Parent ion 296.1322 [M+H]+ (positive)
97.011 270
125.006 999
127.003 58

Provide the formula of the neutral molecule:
C15H21NO3S
Deduced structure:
CCOC(=O)C1(NC(=O)c2sccc2C)CCCCC1
MS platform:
Bruker timsTOF Pro 2
Energy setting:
60 eV
Collision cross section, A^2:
164.8
